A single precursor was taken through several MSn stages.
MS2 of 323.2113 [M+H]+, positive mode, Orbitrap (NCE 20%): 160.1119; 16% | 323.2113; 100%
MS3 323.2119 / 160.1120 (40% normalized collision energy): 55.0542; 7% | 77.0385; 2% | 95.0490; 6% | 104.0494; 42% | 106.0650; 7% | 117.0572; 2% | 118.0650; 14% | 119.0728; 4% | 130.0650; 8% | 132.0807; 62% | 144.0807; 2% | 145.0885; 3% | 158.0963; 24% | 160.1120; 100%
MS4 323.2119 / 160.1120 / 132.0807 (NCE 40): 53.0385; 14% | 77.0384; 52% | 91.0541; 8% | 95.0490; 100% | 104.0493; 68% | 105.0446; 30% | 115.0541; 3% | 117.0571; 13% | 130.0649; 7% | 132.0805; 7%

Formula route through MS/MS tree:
C21H27N2O+, minus C10H13NO gives C11H14N+, minus C2H4 gives C9H10N+
{"formula": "C21H26N2O", "smiles": "Cc1ccccc1CCC(=O)NCC1CCCN1c1ccccc1"}
